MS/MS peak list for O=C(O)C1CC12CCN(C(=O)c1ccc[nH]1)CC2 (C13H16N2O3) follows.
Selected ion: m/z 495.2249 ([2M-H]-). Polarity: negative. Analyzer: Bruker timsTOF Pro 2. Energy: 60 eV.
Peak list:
BIG PEAKS (> 30 %): [203.1191 [C12H15N2O-] / 154.0874 [C8H12NO2-]]
MID-SIZE PEAKS (5–30 %): [247.1085 [C13H15N2O3-] / 109.0413 [C5H5N2O-]]
SMALL PEAKS (≤ 5 %): [136.0768 [C8H10NO-] / 121.0410 [C6H5N2O-] / 91.0300 [C5H3N2-]]
Ion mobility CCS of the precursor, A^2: 211.7
